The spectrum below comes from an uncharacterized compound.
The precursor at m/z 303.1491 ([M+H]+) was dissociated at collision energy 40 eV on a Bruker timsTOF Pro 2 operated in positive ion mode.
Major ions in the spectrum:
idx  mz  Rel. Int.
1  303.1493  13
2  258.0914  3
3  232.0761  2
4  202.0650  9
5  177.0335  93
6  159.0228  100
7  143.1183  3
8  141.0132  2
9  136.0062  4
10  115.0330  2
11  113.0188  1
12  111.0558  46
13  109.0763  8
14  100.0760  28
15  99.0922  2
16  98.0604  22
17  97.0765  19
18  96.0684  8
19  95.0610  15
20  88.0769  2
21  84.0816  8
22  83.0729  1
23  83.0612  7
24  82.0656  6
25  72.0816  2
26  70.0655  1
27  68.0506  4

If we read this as [M+H]+, the neutral should be 303.1491 - 1.0073 = 302.1418 Da.
Within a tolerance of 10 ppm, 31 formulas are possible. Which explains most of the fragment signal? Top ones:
C12H19F5N2O +0.2 ppm, 47%
C20H18N2O -0.3 ppm, 41%
C10H16F2N8O +1.0 ppm, 92%
C12H22N4O3S +1.9 ppm, 93%
C13H15FN8 +4.8 ppm, 40%
Fragment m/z 115.0330 (C4H7N2S+) is derivable from C12H22N4O3S only; C10H16F2N8O lacks the atoms for it.
Fragment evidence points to C12H22N4O3S; deviation +1.9 ppm, 4 rings plus double bonds.
How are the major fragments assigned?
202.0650 C7H12N3O2S+, loss of C5H11NO
177.0335 C5H9N2O3S+, loss of C7H14N2
159.0228 C5H7N2O2S+, loss of C7H16N2O
100.0760 C5H10NO+, loss of C7H13N3O2S
98.0604 C5H8NO+, loss of C7H15N3O2S
97.0765 C5H9N2+, loss of C7H14N2O3S
95.0610 C5H7N2+, loss of C7H16N2O3S
ID: Cc1cnn(C)c1S(=O)(=O)N1CCOC(CN(C)C)C1  FORMULA: C12H22N4O3S
Similar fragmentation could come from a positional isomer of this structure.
